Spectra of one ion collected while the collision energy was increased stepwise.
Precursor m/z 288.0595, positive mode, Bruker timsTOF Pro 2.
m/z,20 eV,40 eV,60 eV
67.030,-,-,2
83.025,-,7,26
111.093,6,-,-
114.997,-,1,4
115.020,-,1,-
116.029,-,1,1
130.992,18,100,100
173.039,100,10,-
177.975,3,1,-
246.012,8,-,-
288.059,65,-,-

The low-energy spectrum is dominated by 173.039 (C6H9N2O2S+), the high-energy spectrum by 130.992 (C3H3N2O2S+).
ADDUCT: [M+H]+
FRAGMENTS: 173.039 C6H9N2O2S+, 130.992 C3H3N2O2S+
FORMULA: C9H13N5O2S2
SMILES: Cc1nnc(NS(=O)(=O)c2cnn(C(C)C)c2)s1
